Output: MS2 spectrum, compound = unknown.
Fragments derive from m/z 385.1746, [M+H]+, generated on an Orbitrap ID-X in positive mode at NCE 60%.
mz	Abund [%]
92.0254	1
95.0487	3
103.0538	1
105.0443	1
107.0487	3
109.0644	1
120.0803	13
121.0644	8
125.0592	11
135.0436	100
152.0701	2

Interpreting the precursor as [M+H]+ gives M = 385.1746 - 1.0073, i.e. 384.1673 Da.
formula_candidates=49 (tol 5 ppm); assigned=C21H24N2O5; error=-3.1 ppm; rdbe=11
Product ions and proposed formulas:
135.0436 C8H7O2+, loss of C13H18N2O3; methylenedioxybenzyl or methoxybenzoyl
121.0644 C8H9O+, loss of C13H16N2O4
120.0803 C8H10N+, loss of C13H15NO5; phenylalanine immonium
Bond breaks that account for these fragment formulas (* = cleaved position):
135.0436 *C(=O)c1cccc(OC)c1
120.0803 *NC(*)Cc1ccccc1
The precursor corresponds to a C21H24N2O5 species with structure COC(=O)C(Cc1ccccc1)NC(=O)CCNC(=O)c1cccc(OC)c1.
